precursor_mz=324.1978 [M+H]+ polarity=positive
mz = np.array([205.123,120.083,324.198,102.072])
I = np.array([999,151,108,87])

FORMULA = C18H26FNO3
FRAGMENTS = 120.083 C5H11FNO+; 102.072 C5H9FN+
SMILES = CC(C)c1cc(C(=O)N2CC(F)CC2CO)c(O)c(C(C)C)c1
INSTRUMENT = Bruker timsTOF Pro 2
COLLISION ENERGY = 20 eV
CCS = 183.5
